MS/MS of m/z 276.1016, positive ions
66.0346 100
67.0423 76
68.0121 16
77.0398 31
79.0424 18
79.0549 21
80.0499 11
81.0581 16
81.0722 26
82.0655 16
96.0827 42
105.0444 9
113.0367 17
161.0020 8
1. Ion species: [M+H]+
2. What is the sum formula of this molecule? C10H17N3O4S
3. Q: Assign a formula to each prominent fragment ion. 96.0827 C6H10N+, 79.0549 C6H7+, 79.0424 C5H5N+, 67.0423 C4H5N+, 66.0346 C4H4N+
4. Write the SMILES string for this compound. CCC1(CNS(=O)(=O)c2c(N)noc2C)COC1
5. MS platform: Bruker timsTOF Pro 2
6. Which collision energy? 60 eV
7. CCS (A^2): 155.6
